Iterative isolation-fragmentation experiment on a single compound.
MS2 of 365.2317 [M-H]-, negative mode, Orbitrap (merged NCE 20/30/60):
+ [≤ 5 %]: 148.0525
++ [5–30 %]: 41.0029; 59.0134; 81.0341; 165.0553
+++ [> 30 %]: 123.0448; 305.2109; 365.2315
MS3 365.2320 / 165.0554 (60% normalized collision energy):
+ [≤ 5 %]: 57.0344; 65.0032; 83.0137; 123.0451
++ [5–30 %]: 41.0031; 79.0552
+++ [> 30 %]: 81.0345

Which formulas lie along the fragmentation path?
C21H33O5-, minus C12H24O2 gives C9H9O3-
{"formula": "C21H34O5", "class": "Lipids and lipid-like molecules > Fatty Acyls > Fatty alcohols", "smiles": "CC(=O)OC(CCCCCCCCCC(C)O)Cc1cc(O)cc(O)c1"}
